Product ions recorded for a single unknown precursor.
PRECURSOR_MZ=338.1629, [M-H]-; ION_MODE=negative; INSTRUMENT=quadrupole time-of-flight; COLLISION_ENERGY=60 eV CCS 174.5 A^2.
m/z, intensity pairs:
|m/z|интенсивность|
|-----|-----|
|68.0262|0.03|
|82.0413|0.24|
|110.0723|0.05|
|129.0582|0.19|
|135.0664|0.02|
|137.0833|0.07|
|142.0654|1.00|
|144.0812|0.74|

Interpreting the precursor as [M-H]- gives M = 338.1629 + 1.0073, i.e. 339.1702 Da.
formula_candidates=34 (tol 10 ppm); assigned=C18H21N5O2; error=+1.9 ppm; rdbe=11
Explaining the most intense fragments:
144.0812 C10H10N-, loss of C8H10N4O2
142.0654 C10H8N-, loss of C8H12N4O2
137.0833 C6H9N4-, loss of C12H11NO2
129.0582 C9H7N-, loss of C9H13N4O2
110.0723 C5H8N3-, loss of C13H12N2O2
82.0413 C3H4N3-, loss of C15H16N2O2
68.0262 C2H2N3-, loss of C16H18N2O2
The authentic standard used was 1-[3-(1-methyl-1H-1,2,4-triazol-5-yl)morpholin-4-yl]-2-(4-methyl-1H-indol-3-yl)ethan-1-one, C18H21N5O2, SMILES Cc1cccc2[nH]cc(CC(=O)N3CCOCC3c3ncnn3C)c12.
